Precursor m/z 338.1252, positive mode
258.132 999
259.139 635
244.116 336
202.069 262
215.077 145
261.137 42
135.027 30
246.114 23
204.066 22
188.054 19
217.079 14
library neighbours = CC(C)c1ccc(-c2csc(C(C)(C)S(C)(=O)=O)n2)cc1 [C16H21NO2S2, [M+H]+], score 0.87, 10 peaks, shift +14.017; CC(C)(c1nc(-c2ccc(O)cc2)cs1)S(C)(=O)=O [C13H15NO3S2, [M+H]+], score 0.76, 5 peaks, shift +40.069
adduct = [M+H]+
candidate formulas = C11H22F3NO5S (+2.5 ppm), C17H23NO2S2 (+2.7 ppm), C16H20ClN3O3 (-4.1 ppm), C11H17F2N5O5 (-5.5 ppm), C17H20FNO3S (+9.3 ppm); 60 CHNOPSFCl formulas within 10 ppm
formula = C17H23NO2S2
precursor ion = C17H24NO2S2+
rdbe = 7
smiles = CC(C)Cc1ccc(-c2csc(C(C)(C)S(C)(=O)=O)n2)cc1
instrument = Bruker timsTOF Pro 2
collision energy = 40 eV
ccs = 184.3
